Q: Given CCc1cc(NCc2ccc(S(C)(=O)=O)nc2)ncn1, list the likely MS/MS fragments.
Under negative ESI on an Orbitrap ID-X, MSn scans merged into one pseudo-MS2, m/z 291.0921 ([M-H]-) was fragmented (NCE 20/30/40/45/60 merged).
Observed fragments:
63.9621 27 O2S-
78.9856 65 CH3O2S-
92.0506 100 C6H6N-
119.0251 4
156.0127 43 C6H6NO2S-
227.0940 7
227.1304 14
291.0923 92 C13H15N4O2S-
